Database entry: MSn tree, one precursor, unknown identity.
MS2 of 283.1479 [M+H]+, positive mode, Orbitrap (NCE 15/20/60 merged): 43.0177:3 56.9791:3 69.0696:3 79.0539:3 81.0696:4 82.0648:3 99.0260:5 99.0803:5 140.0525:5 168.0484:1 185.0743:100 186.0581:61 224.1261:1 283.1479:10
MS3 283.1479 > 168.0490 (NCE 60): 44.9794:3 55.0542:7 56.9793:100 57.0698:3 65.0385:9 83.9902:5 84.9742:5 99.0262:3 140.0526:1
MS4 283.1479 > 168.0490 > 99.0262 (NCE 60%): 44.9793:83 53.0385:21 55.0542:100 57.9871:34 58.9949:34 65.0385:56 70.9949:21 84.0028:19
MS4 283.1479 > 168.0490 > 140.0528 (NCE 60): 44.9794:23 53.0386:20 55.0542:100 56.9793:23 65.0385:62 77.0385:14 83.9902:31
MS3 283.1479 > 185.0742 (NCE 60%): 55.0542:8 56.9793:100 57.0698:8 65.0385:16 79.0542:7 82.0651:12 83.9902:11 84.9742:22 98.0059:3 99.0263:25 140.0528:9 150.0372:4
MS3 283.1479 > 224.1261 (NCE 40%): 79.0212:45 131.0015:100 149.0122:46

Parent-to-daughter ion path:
C14H23N2O2S+ -(C6H13NO)-> C8H10NOS+ -(CO)-> C7H10NS+
C14H23N2O2S+ -(C6H10O)-> C8H13N2OS+
- What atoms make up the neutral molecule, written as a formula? C14H22N2O2S
- Best-matching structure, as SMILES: CC(C)Cc1nc(C(=O)NC2(C)CCOCC2)cs1
